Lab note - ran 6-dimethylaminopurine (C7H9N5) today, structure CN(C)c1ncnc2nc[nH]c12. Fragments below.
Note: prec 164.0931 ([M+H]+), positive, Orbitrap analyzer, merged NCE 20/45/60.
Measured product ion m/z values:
| m/e | Int. | annotation |
| --- | --- | --- |
| 71.0601 | 4 |  |
| 94.0398 | 5 |  |
| 96.0554 | 2 |  |
| 108.0429 | 3 |  |
| 119.0351 | 4 | C5H3N4+ |
| 120.0430 | 16 | C5H4N4+ |
| 121.0508 | 12 | C5H5N4+ |
| 122.0586 | 6 |  |
| 123.0665 | 3 |  |
| 149.0697 | 3 | C6H7N5+ |
| 162.0776 | 2 |  |
| 164.0933 | 100 | C7H10N5+ |
